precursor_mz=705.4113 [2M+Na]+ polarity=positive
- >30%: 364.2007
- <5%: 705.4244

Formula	C20H27N3O2
Instrument	Bruker timsTOF Pro 2
Collision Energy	20 eV
Ccs	261.1
